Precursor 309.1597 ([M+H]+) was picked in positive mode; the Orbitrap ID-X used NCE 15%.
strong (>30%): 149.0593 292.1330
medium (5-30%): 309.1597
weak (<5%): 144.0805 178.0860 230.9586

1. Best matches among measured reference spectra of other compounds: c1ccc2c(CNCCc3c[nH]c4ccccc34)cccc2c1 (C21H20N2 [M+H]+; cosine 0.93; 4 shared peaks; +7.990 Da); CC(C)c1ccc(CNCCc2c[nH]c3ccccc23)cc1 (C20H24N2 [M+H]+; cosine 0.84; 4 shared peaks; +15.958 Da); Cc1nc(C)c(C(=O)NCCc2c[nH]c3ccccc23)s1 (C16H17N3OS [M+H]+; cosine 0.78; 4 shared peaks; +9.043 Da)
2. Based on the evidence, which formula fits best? C19H20N2O2
3. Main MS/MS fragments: 292.1330 C19H18NO2+, 149.0593 C9H9O2+, 144.0805 C10H10N+
4. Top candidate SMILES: c1ccc2c(CCNCc3ccc4c(c3)OCCO4)c[nH]c2c1
